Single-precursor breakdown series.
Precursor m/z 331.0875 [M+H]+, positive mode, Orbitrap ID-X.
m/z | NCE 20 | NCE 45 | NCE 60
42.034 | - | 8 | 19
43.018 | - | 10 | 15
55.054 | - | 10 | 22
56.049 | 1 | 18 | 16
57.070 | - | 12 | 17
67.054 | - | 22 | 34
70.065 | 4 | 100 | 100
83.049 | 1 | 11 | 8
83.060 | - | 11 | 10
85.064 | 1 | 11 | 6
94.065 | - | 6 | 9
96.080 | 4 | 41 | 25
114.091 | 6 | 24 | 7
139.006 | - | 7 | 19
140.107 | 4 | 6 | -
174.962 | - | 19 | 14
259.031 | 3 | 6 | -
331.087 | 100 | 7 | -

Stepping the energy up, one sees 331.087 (C14H20ClN2O3S+) lose its lead to 70.065 (C4H8N+).
1. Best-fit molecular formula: C14H19ClN2O3S
2. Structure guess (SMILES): O=S(=O)(NC1CN(C2CCOCC2)C1)c1ccccc1Cl
